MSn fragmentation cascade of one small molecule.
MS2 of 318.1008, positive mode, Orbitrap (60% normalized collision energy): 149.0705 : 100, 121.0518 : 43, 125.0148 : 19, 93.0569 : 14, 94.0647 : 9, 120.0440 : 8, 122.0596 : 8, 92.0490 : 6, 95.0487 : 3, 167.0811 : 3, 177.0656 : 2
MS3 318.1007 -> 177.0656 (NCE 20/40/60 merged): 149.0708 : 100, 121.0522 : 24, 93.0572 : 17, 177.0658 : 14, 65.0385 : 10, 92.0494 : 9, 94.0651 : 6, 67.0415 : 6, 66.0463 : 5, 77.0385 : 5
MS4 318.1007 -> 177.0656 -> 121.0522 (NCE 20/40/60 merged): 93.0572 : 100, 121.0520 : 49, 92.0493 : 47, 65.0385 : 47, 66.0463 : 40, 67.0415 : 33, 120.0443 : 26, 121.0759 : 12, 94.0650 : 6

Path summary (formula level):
C16H17ClN3O2+ -(C7H8ClN)-> C9H9N2O2+ -(C2H2NO)-> C7H7NO+
Adduct: [M+H]+
Formula: C16H16ClN3O2
Smiles: O=C(Cn1nc(C2CC2)ccc1=O)NCc1ccc(Cl)cc1
